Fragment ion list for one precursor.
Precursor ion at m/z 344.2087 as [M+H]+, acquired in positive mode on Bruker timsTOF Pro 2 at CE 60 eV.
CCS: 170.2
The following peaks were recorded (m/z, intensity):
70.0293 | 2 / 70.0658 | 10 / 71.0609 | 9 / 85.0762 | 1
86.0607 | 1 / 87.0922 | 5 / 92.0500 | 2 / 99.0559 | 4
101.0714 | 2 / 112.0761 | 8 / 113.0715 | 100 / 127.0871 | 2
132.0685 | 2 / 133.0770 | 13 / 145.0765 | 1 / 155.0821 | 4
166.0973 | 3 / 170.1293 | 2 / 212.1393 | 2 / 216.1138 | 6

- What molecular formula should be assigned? C18H25N5O2
- SMILES: CC(=O)N1CCN(C(=O)NCCCn2c(C)nc3ccccc32)CC1
